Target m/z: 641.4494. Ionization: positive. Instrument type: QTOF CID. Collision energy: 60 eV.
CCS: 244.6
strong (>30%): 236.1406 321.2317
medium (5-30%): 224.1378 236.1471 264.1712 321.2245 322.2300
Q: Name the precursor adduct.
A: [2M+H]+
Q: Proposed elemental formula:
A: C17H28N4O2
Q: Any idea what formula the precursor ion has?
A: C34H57N8O4+
Q: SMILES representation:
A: CC1Cc2c(C(=O)N3CCCN(C(C)C)CC3)n[nH]c2C(C)O1
